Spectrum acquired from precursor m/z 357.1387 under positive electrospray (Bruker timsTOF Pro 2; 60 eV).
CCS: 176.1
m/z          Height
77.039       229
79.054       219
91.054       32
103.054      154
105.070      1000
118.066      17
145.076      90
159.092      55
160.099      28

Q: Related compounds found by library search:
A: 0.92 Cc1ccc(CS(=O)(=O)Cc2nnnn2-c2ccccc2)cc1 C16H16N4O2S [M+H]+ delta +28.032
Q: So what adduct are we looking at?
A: [M+H]+
Q: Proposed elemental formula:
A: C18H20N4O2S
Q: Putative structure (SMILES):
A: c1(-n2nnnc2CS(=O)(=O)Cc2ccc(C)cc2)c(C)cccc1C
